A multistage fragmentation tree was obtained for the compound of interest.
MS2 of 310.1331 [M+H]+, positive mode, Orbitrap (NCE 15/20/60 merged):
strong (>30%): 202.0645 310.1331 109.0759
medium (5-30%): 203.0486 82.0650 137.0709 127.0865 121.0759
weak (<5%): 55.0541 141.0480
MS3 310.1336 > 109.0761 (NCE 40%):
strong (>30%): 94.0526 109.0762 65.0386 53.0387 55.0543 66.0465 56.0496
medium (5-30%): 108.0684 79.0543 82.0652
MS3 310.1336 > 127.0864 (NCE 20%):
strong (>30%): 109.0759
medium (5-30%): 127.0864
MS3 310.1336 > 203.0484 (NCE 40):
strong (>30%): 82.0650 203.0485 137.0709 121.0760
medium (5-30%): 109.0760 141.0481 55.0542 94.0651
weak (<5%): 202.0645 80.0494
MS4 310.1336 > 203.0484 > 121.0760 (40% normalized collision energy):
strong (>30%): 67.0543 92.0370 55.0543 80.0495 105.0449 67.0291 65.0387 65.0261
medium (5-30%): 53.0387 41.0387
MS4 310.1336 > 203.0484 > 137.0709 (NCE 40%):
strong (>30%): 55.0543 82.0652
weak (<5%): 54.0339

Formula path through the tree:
C13H20N5O2S+ -(C7H11N3O2S)-> C6H9N2+
Formula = C13H19N5O2S
Smiles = CCc1cc(CNS(=O)(=O)c2cn3c(n2)CCCC3)[nH]n1
